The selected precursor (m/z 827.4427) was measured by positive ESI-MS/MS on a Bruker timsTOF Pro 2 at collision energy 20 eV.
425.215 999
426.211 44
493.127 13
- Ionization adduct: [2M+Na]+
- neutral_monoisotopic_mass: 402.2267
- Which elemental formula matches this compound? C21H30N4O4
- Annotate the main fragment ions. 425.215 C21H30N4NaO4+
